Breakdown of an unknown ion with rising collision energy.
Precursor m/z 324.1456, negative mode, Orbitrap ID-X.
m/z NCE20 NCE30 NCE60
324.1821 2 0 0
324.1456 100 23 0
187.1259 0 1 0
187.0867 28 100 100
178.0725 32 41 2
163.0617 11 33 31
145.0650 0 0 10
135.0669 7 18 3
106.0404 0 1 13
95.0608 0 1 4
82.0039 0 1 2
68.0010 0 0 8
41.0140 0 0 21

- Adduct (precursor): [M-H]-
- Which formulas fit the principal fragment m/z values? 178.0725 C7H8N5O-; 163.0617 C7H7N4O-; 145.0650 C10H9O-; 135.0669 C6H7N4-; 41.0140 CHN2-
- Formula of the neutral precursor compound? C17H19N5O2
- Structure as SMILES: Cc1cc(-c2nnc(NC(=O)Cc3ccc(C)c(C)c3)o2)n(C)n1
